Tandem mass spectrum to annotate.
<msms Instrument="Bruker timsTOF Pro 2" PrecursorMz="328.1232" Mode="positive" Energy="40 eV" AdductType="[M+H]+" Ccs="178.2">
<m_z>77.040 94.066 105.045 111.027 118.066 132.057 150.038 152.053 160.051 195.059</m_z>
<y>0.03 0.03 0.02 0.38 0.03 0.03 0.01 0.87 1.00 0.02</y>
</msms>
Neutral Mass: 327.1154
Precursor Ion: C16H18N5OS+
Fragments: 160.051 C8H6N3O+; 152.053 C8H10NS+; 132.057 C7H6N3+; 111.027 C6H7S+
Formula: C16H17N5OS
Rdbe: 11
Groups: amide, pyrazole, thiazole, pyrimidine
Smiles: n1c(C)ccn2ncc(C(=O)NC3CCCc4nc(C)sc43)c12
Name: 5-methyl-N-(2-methyl-4,5,6,7-tetrahydro-1,3-benzothiazol-7-yl)pyrazolo[1,5-a]pyrimidine-3-carboxamide
